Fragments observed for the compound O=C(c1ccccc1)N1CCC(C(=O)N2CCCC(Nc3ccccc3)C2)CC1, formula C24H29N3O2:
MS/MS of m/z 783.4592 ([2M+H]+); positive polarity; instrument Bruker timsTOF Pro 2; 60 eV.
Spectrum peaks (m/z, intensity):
m/e, int [%]
84.0810, 4
105.0347, 34
108.0469, 4
216.1016, 38
392.2334, 100
Ion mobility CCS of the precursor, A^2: 286.4
